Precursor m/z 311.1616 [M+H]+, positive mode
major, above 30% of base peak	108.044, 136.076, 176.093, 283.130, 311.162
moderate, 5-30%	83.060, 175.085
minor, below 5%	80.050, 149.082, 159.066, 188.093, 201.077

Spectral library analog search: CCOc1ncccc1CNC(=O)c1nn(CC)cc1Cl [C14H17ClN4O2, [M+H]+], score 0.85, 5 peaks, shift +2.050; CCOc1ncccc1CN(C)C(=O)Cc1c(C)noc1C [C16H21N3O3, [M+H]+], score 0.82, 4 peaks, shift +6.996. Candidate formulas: C16H18N6O (+0.4 ppm), C18H21F3O (-0.4 ppm), C14H28FO2PS (+3.7 ppm); 18 CHNOPSFCl formulas within 5 ppm. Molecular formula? C16H18N6O. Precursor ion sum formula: C16H19N6O+. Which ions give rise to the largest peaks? 283.130 C14H15N6O+, 176.093 C8H10N5+, 175.085 C8H9N5+, 136.076 C8H10NO+, 108.044 C6H6NO+, 83.060 C4H7N2+. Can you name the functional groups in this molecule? pyridine; imidazole; pyrimidine. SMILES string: CCOc1ccc(CNc2cc(-n3ccnc3C)ncn2)cn1. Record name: N-[(6-ethoxypyridin-3-yl)methyl]-6-(2-methyl-1H-imidazol-1-yl)pyrimidin-4-amine. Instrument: Orbitrap ID-X. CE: NCE 45.
